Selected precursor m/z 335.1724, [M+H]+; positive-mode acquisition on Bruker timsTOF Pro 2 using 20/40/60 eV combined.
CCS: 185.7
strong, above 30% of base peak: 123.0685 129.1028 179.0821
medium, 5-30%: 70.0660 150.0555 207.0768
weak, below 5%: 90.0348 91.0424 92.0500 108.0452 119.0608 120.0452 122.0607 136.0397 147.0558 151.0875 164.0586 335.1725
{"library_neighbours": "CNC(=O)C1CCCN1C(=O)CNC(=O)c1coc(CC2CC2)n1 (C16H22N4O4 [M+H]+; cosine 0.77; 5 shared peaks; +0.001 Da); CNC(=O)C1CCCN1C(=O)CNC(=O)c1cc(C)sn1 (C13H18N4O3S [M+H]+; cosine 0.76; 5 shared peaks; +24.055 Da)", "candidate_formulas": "C16H22N4O4 (+3.0 ppm), C16H23ClN6 (-6.4 ppm), C13H23F5N2O2 (-8.5 ppm); 34 CHNOPSFCl formulas within 10 ppm", "formula": "C16H22N4O4", "precursor_ion": "C16H23N4O4+", "fragments": "207.0768 C10H11N2O3+; 179.0821 C9H11N2O2+; 150.0555 C8H8NO2+; 129.1028 C6H13N2O+; 122.0607 C7H8NO+; 70.0660 C4H8N+", "diagnostic_ions": "70.0660 = pyrrolinium (proline/pyrrolidine immonium)", "groups": "amide; methoxy; pyridine; pyrrolidine", "smiles": "CNC(=O)C1CCCN1C(=O)CNC(=O)c1cc(C)nc(OC)c1"}
